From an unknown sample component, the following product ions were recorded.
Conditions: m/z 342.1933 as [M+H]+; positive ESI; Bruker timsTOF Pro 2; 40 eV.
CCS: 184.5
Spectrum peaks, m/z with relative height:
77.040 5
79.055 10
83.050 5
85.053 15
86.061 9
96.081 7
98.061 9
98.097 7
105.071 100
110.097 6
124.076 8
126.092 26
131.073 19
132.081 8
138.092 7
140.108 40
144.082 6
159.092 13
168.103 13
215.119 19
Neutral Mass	341.1852
Precursor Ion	C18H24N5O2+
Formula	C18H23N5O2
Groups	amide, benzene ring, morpholine
Smiles	Cc1ccccc1Cc1nnn(CC(=O)N2CCOCC2C2CC2)n1
